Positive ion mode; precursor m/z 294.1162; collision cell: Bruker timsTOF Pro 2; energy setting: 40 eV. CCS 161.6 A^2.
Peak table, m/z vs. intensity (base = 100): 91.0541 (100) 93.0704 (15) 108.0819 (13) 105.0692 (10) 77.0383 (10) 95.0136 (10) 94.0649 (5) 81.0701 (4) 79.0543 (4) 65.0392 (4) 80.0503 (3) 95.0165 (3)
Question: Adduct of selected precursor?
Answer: [M+H-H2O]+
Question: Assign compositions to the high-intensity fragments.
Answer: 108.0819 C7H10N+; 105.0692 C8H9+; 94.0649 C6H8N+; 93.0704 C7H9+; 91.0541 C7H7+; 81.0701 C6H9+; 79.0543 C6H7+; 77.0383 C6H5+
Question: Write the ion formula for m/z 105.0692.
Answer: C8H9+
Question: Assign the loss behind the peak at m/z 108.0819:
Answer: C8H10O3S
Question: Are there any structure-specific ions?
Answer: 77.0383 = phenyl
Question: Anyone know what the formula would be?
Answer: C15H21NO4S
Question: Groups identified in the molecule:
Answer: alcohol, sulfonamide, benzene ring
Question: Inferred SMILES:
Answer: Cc1cccc(S(=O)(=O)NC2CC(O)C23CCOCC3)c1
